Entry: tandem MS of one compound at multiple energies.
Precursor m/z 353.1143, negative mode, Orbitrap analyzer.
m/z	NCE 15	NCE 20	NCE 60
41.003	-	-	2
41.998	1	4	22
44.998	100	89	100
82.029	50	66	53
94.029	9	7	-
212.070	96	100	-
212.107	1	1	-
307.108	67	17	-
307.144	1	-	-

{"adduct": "[M+HCOO]-", "fragments": "307.108 C18H15N2O3-; 41.998 CNO-", "formula": "C18H16N2O3", "name": "N-((5-methylisoxazol-4-yl)methyl)-4-phenoxybenzamide", "smiles": "c1(Oc2ccc(C(=O)NCc3cnoc3C)cc2)ccccc1"}
